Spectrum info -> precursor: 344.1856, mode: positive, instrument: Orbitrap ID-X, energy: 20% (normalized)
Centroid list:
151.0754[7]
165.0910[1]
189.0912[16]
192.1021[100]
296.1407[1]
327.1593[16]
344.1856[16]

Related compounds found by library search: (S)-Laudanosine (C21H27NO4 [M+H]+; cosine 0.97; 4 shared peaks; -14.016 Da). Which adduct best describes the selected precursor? [M+H]+. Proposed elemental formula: C20H25NO4. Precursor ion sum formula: C20H26NO4+. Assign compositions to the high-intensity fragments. 327.1593 C20H23O4+; 192.1021 C11H14NO2+; 189.0912 C12H13O2+; 151.0754 C9H11O2+. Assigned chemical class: Organoheterocyclic compounds > Isoquinolines and derivatives > Benzylisoquinolines. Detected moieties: methoxy, secondary amine, benzene ring. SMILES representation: COc1ccc(CC2NCCc3cc(OC)c(OC)cc32)cc1OC. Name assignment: Tetrahydropapaverine.
